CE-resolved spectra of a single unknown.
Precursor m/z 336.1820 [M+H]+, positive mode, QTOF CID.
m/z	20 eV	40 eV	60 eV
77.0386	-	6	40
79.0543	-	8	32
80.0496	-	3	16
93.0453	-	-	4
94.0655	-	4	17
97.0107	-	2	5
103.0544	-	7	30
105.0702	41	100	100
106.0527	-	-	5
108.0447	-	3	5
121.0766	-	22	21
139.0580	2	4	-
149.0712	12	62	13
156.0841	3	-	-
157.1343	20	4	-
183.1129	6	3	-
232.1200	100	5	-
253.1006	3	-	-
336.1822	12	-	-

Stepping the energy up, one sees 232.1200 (C11H14N5O+) lose its lead to 105.0702 (C8H9+).
{"fragments": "232.1200 C11H14N5O+; 149.0712 C8H9N2O+; 121.0766 C7H9N2+; 105.0702 C8H9+; 103.0544 C8H7+; 80.0496 C5H6N+; 79.0543 C6H7+; 77.0386 C6H5+", "formula": "C19H21N5O", "smiles": "CC(c1ccccc1)n1cc(NC(=O)c2cn(C)nc2C2CC2)cn1"}
